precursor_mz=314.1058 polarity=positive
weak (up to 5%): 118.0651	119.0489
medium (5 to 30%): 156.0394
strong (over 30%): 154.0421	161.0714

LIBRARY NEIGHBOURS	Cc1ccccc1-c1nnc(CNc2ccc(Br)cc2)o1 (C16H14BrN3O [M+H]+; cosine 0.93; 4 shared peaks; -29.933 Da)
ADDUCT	[M+H]+
FORMULA	C17H16ClN3O
GROUPS	aniline nitrogen, benzene ring, aryl chloride
SMILES	Cc1cccc(-c2nnc(C(C)Nc3ccc(Cl)cc3)o2)c1
INSTRUMENT	Bruker timsTOF Pro 2
COLLISION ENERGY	20 eV
CCS	175.4
